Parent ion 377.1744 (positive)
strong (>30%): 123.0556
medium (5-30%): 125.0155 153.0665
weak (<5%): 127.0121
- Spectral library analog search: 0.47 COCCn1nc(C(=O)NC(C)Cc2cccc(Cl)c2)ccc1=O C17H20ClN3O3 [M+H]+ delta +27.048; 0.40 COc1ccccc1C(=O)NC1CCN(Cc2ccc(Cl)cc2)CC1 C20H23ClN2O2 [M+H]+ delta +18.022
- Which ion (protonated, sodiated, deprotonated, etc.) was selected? [M+H]+
- Formula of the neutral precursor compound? C19H25ClN4O2
- Key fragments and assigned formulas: 153.0665 C7H9N2O2+, 125.0155 C7H6Cl+, 123.0556 C6H7N2O+
- Substructure-indicative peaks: 125.0155 = chlorobenzyl
- Top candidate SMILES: COCc1nn(C)cc1C(=O)N1CCCN(Cc2ccc(Cl)cc2)CC1
- Which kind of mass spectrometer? Bruker timsTOF Pro 2
- Which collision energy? 60 eV
- CCS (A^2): 186.1
